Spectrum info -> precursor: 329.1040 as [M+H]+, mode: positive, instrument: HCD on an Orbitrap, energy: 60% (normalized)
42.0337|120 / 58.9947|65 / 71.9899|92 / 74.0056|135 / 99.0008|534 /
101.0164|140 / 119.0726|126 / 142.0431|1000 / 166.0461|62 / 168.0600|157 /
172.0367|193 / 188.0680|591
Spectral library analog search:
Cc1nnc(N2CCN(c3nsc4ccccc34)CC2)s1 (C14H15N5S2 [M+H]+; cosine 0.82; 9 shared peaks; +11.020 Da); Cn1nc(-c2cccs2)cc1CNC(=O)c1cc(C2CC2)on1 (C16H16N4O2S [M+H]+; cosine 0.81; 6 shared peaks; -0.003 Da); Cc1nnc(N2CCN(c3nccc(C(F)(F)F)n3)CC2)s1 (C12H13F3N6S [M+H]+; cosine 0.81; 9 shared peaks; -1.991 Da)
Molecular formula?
C14H15F3N4S
Connectivity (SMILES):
Cc1nnc(N2CCN(c3cccc(C(F)(F)F)c3)CC2)s1
